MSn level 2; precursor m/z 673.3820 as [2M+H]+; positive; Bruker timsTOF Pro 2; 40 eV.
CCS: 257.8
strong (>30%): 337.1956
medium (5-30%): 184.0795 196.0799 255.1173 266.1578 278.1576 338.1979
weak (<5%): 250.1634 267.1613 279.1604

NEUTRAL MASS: 336.1871
FORMULA: C18H28N2O2S
SMILES: CC(=O)NCc1ccc(C(=O)N(CC(C)C)C2CCCCC2)s1
